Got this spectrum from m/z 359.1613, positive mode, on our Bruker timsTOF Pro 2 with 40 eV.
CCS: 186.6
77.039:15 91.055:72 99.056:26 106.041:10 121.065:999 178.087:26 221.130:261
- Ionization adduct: [M+H]+
- Which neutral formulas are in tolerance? C19H22N2O5 (+3.2 ppm), C17H24F2N2O2S (+3.8 ppm), C19H31ClS2 (-4.3 ppm); 70 CHNOPSFCl formulas within 10 ppm
- Give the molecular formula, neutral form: C19H22N2O5
- Exercise: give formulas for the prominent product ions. 221.130 C12H17N2O2+, 121.065 C8H9O+, 91.055 C7H7+
- Are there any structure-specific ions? 91.055 = benzyl/tropylium
- Tentative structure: COc1cccc(CN(C)C(=O)NCCOc2ccc3c(c2)OCO3)c1
